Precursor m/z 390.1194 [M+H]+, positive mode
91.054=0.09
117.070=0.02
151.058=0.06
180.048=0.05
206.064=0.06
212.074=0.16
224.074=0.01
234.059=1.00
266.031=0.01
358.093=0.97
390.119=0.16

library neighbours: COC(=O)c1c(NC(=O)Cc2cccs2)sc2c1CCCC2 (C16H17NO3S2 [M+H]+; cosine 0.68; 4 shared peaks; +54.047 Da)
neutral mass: 389.1119
candidate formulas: C16H20FNO9 (-0.2 ppm), C20H23NO3S2 (+0.5 ppm), C14H23Cl2F6N (+2.4 ppm), C10H21F5N3O5P (-4.6 ppm); 70 CHNOPSFCl formulas within 5 ppm
formula: C20H23NO3S2
fragments: 358.093 C19H20NO2S2+; 234.059 C12H12NO2S+; 212.074 C10H14NO2S+
neutral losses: CH4O (methanol) to 358.093
diagnostic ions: 91.054 = benzyl/tropylium
groups: ester; amide; methoxy; thioether; benzene ring; thiophene
smiles: COC(=O)c1c(NC(=O)C(C)SCc2ccccc2)sc2c1CCCC2
name: methyl 2-{[2-(benzylsulfanyl)propanoyl]amino}-4,5,6,7-tetrahydro-1-benzothiophene-3-carboxylate
instrument: Orbitrap ID-X
collision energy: NCE 15
